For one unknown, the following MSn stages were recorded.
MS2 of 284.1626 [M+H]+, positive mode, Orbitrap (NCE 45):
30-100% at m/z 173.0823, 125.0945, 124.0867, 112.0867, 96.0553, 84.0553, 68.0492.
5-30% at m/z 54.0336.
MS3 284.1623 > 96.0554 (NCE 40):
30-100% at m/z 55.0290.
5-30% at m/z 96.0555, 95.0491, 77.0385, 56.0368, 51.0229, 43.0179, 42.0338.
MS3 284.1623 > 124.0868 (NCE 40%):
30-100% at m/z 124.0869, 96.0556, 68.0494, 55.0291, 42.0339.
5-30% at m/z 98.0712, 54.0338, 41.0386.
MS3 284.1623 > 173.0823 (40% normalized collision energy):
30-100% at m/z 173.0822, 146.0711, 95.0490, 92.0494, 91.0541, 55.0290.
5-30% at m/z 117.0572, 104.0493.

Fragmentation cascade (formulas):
C14H18N7+ -(C10H12N4)-> C4H6N3+
C14H18N7+ -(C8H8N4)-> C6H10N3+
C14H18N7+ -(C5H9N3)-> C9H9N4+
1. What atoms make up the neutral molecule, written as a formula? C14H17N7
2. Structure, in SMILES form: c1ccccc1-n1ncc(NCc2c(C)nnn2CC)n1
